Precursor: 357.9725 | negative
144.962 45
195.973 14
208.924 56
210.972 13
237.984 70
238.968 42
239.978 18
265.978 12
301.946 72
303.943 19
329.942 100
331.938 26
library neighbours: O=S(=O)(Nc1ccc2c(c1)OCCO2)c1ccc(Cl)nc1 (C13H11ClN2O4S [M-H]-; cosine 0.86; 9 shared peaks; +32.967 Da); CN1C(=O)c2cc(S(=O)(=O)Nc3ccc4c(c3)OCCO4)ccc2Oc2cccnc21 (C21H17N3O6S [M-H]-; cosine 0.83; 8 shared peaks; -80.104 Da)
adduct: [M-H]-
formula: C14H11Cl2NO4S
fragments: 329.942 C12H6Cl2NO4S-; 301.946 C11H6Cl2NO3S-; 208.924 C6H3Cl2O2S-; 144.962 C6H3Cl2-
smiles: C1COc2cc(NS(=O)(=O)c3cc(Cl)cc(Cl)c3)ccc2O1
instrument: Bruker timsTOF Pro 2
collision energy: 40 eV
ccs: 176.5
